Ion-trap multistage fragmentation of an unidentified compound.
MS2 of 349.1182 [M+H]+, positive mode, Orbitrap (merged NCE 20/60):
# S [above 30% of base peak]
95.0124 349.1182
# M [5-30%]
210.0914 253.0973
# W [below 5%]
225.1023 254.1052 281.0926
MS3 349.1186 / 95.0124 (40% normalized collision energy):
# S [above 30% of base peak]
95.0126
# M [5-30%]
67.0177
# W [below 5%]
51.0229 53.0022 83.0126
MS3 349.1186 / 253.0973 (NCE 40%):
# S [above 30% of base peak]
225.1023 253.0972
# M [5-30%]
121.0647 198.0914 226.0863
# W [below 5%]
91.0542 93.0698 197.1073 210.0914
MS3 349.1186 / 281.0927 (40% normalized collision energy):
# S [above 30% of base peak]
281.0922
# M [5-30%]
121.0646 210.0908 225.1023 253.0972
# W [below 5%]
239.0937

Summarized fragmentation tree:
C20H17N2O4+, minus C15H14N2O2 gives C5H3O2+
C20H17N2O4+, minus C5H4O2 gives C15H13N2O2+
C20H17N2O4+, minus C4H4O gives C16H13N2O3+
formula	C20H16N2O4
smiles	Cc1cc(C)c2oc(-c3cc(NC(=O)c4ccco4)ccc3O)nc2c1
